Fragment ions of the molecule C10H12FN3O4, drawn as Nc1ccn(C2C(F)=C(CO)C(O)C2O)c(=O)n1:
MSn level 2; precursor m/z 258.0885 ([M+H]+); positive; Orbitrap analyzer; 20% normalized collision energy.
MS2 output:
[112.0505 [1000][C4H6N3O+]  129.0347 [30][C6H6FO2+]  222.0676 [24][C10H9FN3O2+]  240.0780 [382][C10H11FN3O3+]  258.0885 [65][C10H13FN3O4+]]
